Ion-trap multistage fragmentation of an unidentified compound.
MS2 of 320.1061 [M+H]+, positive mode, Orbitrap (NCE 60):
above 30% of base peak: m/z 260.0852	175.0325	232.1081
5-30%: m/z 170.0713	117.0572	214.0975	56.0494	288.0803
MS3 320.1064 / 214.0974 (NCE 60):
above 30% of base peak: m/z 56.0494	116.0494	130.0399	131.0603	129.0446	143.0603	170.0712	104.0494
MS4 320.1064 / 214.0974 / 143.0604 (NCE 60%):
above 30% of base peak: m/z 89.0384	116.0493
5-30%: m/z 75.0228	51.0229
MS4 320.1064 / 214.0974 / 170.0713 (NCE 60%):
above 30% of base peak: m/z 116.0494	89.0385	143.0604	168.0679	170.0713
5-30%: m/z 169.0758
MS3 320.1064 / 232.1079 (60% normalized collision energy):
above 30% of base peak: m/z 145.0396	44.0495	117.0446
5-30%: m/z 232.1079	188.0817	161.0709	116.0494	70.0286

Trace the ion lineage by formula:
C15H18N3O3S+, minus C3H6O2S gives C12H12N3O+, minus C2H4O gives C10H8N3+
1. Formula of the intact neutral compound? C15H17N3O3S
2. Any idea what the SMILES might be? COC(=O)CSc1nc(N2CCOCC2)c2ccccc2n1
